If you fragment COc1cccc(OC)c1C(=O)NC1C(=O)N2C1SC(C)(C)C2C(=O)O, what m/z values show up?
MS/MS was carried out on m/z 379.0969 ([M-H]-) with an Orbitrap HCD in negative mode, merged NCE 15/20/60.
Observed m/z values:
STRONG (30-100%) at m/z 72.999 [C2H3NS-] / 238.054 [C11H12NO3S-].
MEDIUM (5-30%) at m/z 99.986 [C3H2NOS-] / 108.021 [C6H4O2-] / 223.030 / 301.118 [C16H17N2O4-] / 335.106 [C16H19N2O4S-].
WEAK (0-5%) at m/z 135.008 [C7H3O3-] / 166.050 [C8H8NO3-] / 191.004.
